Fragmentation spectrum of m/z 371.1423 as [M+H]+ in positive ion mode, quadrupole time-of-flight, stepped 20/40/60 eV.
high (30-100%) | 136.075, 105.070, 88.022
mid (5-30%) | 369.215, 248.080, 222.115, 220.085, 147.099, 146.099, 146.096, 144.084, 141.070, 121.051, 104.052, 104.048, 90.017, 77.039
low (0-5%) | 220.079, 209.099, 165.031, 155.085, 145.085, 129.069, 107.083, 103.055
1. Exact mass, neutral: 370.1351
2. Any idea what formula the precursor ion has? C20H23N2O3S+
3. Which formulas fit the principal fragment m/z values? 136.075 C8H10NO+, 105.070 C8H9+, 104.048 C7H6N+, 88.022 C3H6NS+, 77.039 C6H5+
4. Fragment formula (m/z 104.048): C7H6N+
5. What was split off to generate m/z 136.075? C12H13NO2S
6. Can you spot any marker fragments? 77.039 = phenyl
7. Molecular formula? C20H22N2O3S
8. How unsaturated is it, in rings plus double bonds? 11
9. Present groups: amide; methoxy; thioether; benzene ring
10. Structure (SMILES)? c1ccc(C)cc1CC(=O)N1CSCC1C(=O)Nc1ccc(OC)cc1
